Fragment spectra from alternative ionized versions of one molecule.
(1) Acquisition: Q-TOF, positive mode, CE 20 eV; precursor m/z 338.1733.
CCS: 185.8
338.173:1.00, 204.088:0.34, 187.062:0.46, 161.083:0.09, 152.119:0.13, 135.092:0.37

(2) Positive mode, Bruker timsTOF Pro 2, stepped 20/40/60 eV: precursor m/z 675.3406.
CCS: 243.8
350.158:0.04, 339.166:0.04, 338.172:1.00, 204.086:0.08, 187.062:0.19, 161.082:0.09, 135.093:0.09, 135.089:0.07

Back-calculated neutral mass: 337.1660 from 338.1733 as [M+H]+; 337.1667 from 675.3406 as [2M+H]+.
formula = C17H19N7O
fragments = from the [M+H]+ precursor, 204.088 C9H10N5O+, 187.062 C9H7N4O+, 161.083 C8H9N4+, 152.119 C8H14N3+, 135.092 C8H11N2+
smiles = Cn1ncc2c1CCCC2NC(=O)Nc1ccc(-n2cccn2)nc1
